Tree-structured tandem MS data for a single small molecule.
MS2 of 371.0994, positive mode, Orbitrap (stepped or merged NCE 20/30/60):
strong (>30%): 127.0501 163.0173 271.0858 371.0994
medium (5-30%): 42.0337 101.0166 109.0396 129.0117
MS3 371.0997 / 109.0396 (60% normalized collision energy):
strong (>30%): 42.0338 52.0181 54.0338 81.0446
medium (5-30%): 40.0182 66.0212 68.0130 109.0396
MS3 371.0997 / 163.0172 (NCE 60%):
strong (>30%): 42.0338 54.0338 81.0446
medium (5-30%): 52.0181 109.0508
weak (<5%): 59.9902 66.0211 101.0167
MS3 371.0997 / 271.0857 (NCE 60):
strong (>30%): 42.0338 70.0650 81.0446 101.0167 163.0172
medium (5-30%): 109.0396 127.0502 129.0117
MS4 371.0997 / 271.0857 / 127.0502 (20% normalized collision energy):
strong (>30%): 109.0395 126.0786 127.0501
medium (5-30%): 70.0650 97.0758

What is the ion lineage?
C12H18F3N4O4S+, minus C2H3F3O gives C10H15N4O3S+
Adduct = [M+H]+
Formula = C12H17F3N4O4S
Smiles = Cn1cnc(S(=O)(=O)N2CCCN(C(=O)OCC(F)(F)F)CC2)c1
